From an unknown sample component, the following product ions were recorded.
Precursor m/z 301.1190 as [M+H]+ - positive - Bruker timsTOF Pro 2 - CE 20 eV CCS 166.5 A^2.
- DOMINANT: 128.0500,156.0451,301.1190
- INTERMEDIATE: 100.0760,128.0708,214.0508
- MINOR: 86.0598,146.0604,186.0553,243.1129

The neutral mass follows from [M+H]+ as 301.1190 - 1.0073 = 300.1117 Da.
10 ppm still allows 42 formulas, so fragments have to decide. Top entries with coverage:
C9H16N8O2S +0.1 ppm, 69%
C16H16N2O4 +2.4 ppm, 100%
C10H17N6O3P +5.8 ppm, 69%
C14H13FN6O -5.9 ppm, 77%
C9H13FN8O3 +7.5 ppm, 100%
Rather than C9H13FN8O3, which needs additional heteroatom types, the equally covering C16H16N2O4 is selected (+2.4 ppm, RDBE 10).
Product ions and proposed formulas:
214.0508 C12H8NO3+, loss of morpholine (C4H9NO)
156.0451 C10H6NO+, loss of C6H11NO3
128.0708 C6H10NO2+, loss of C10H7NO2
128.0500 C9H6N+, loss of C7H11NO4
100.0760 C5H10NO+, loss of C11H7NO3; methylene-morpholinium
Possible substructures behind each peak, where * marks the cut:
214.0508 *C(=O)COC(=O)c1ccc2ccccc2n1
156.0451 *C(=O)c1ccc2ccccc2n1
128.0708 *CC(=O)N1CCOCC1
128.0500 *c1ccc2ccccc2n1
Final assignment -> 2-(morpholin-4-yl)-2-oxoethyl quinoline-2-carboxylate, C16H16N2O4, O=C(OCC(=O)N1CCOCC1)c1ccc2ccccc2n1
